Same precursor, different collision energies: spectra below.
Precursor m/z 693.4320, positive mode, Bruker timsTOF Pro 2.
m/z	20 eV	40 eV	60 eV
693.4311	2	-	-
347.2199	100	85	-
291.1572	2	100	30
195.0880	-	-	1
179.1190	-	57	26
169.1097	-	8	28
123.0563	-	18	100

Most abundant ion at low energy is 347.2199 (C17H27N6O2+); at high energy it is 123.0563 (C6H7N2O+).
- What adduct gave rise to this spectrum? [2M+H]+
- Exercise: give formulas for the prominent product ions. 347.2199 C17H27N6O2+, 291.1572 C13H19N6O2+, 179.1190 C10H15N2O+, 169.1097 C7H13N4O+, 123.0563 C6H7N2O+
- MolecularFormula: C17H26N6O2
- SMILES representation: CCc1c(C(=O)N2CCC(c3nc(=O)[nH][nH]3)CC2)cnn1C(C)(C)C
